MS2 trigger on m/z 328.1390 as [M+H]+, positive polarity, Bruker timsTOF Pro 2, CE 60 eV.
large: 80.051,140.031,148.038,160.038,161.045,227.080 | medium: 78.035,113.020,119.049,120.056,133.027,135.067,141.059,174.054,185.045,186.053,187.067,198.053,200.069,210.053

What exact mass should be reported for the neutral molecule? 327.1307. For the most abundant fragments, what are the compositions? 227.080 C11H10F3N2+, 210.053 C11H7F3N+, 200.069 C10H9F3N+, 198.053 C10H7F3N+, 186.053 C9H7F3N+, 174.054 C8H7F3N+, 160.038 C7H5F3N+, 148.038 C6H5F3N+. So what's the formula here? C14H16F3N5O. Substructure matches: methoxy, tertiary amine, pyridine, pyrrolidine, trifluoromethyl. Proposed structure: COC1CC(c2ncn[nH]2)N(Cc2ccc(C(F)(F)F)cn2)C1.
